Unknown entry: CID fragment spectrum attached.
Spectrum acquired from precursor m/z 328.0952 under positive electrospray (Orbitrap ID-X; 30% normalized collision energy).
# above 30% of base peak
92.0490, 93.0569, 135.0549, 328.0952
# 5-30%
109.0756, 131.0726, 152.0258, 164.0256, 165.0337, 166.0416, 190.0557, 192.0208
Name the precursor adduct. [M+H]+. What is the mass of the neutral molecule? 327.0887. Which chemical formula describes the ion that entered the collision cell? C16H15ClN5O+. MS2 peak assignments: 135.0549 C7H7N2O+, 93.0569 C6H7N+, 92.0490 C6H6N+. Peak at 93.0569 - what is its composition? C6H7N+. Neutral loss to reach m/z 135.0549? C9H8ClN3. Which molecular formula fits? C16H14ClN5O. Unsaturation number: 12. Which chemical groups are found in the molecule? amide; benzene ring; pyridine; aryl chloride. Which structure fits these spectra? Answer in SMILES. n1cccc(CNC(=O)c2nnn(-c3cccc(Cl)c3)c2C)c1.
